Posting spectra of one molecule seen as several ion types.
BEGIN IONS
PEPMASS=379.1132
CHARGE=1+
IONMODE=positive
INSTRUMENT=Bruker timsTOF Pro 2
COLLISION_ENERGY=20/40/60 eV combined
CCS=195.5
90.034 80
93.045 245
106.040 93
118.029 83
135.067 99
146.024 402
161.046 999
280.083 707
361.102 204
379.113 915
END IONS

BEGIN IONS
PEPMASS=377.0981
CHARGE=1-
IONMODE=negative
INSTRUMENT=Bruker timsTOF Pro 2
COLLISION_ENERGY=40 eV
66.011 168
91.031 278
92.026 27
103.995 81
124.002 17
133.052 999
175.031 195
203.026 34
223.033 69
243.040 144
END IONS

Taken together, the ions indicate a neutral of 378.1059 from 379.1132 as [M+H]+; 378.1054 from 377.0981 as [M-H]-.
1. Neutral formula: C16H13F3N6O2
2. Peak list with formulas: from the [M-H]- precursor, 243.040 C10H6F3N2O2-; 223.033 C10H5F2N2O2-; 175.031 C9H4FN2O-; 133.052 C6H5N4-; 103.995 C3F2NO-
3. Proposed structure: Cc1ccnc2nc(C(=O)Nc3cccc(C(=O)NCC(F)(F)F)c3)nn12
